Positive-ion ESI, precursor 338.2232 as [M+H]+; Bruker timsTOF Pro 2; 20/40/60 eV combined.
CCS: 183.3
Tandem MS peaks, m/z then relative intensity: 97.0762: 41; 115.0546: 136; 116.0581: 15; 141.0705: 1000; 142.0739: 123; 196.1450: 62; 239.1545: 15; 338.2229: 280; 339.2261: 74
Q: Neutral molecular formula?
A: C21H27N3O
Q: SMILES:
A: O=C(CN1CCN(Cc2cccc3ccccc23)CC1)NCC1CC1
